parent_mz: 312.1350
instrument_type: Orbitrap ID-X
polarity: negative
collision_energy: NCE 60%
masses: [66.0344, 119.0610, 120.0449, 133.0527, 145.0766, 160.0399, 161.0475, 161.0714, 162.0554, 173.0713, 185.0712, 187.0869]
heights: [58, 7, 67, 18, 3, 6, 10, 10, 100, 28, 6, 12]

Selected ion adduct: [M-H]-
Formula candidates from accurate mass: C17H19N3O3 (-1.2 ppm), C11H20N7O2P (+2.1 ppm), C17H22ClF2N (+4.4 ppm); 18 CHNOPSFCl formulas within 5 ppm
Give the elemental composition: C17H19N3O3
Annotated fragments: 173.0713 C10H9N2O-, 162.0554 C9H8NO2-, 133.0527 C8H7NO-, 120.0449 C7H6NO-, 66.0344 C4H4N-
Which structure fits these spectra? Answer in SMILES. O=C(COc1ccc2c(c1)NC(=O)CC2)NCCn1cccc1
